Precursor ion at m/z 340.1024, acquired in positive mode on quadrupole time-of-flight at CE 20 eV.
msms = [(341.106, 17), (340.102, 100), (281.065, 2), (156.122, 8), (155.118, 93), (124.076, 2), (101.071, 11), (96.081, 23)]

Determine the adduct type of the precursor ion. [M+H]+
Mass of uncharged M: 339.0946
Molecular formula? C15H22BrN3O
Assign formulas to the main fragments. 155.118 C8H15N2O+; 101.071 C4H9N2O+; 96.081 C6H10N+
2D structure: CNC(=O)CN1CCC(NCc2ccccc2Br)CC1
Which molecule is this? 2-(4-{[(2-bromophenyl)methyl]amino}piperidin-1-yl)-N-methylacetamide
